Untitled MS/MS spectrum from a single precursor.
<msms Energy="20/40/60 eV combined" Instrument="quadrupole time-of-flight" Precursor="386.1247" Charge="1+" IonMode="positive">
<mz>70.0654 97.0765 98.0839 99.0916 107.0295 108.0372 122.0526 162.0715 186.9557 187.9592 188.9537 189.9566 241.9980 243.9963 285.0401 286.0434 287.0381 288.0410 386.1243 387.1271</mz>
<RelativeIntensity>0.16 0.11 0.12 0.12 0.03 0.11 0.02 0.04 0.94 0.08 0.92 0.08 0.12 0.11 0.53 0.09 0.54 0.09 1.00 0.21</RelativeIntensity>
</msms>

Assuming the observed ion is [M+H]+, M is 386.1247 - 1.0073 = 385.1174 Da.
The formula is C17H25BrFN3O (+2.4 ppm, RDBE 6).
Consistent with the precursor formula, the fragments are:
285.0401 C12H15BrFN2+, loss of C5H11NO
241.9980 C10H10BrFN+, loss of C7H16N2O
186.9557 C7H5BrF+, loss of C10H21N3O
99.0916 C5H11N2+, loss of C12H15BrFNO
98.0839 C5H10N2+, loss of C12H16BrFNO
97.0765 C5H9N2+, loss of C12H17BrFNO
70.0654 C4H8N+, loss of C13H18BrFN2O
The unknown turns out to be 2-{4-[(4-bromo-2-fluorophenyl)methyl]piperazin-1-yl}-N-(butan-2-yl)acetamide; its formula is C17H25BrFN3O and its SMILES is CCC(C)NC(=O)CN1CCN(Cc2ccc(Br)cc2F)CC1.
This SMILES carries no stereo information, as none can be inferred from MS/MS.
